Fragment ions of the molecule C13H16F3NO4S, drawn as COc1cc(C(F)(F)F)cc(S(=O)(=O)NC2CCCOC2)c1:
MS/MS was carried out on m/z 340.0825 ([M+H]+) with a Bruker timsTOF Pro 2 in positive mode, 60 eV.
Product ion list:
67.0553 | 0.19
77.0393 | 0.29
79.0561 | 0.10
80.0468 | 0.15
85.0641 | 0.10
94.0662 | 0.13
95.0276 | 0.16
111.0539 | 0.13
127.0357 | 0.72
132.0186 | 0.57
145.0257 | 1.00
160.0143 | 0.20
175.0376 | 0.71
186.1033 | 0.11
CCS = 171.8
